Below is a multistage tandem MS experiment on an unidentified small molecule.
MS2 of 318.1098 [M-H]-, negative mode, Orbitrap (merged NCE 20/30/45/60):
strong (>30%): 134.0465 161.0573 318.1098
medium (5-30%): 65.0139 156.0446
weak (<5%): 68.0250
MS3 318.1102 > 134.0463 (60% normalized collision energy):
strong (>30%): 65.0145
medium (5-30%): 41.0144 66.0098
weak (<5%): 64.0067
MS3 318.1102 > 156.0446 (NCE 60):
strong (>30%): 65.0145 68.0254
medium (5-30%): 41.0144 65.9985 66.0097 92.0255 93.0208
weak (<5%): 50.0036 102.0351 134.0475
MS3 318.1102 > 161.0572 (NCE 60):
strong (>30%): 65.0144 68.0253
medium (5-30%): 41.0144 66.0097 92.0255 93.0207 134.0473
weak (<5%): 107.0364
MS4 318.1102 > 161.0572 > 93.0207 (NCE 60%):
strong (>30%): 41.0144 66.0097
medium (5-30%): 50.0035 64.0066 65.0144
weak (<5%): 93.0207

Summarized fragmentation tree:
C16H12N7O- -(C6H6N6)-> C10H6NO-
C16H12N7O- -(C10H7NO)-> C6H5N6-
- Neutral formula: C16H13N7O
- Structure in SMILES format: O=C(Cn1ccc2ccccc21)Nc1cc(-n2cncn2)ncn1
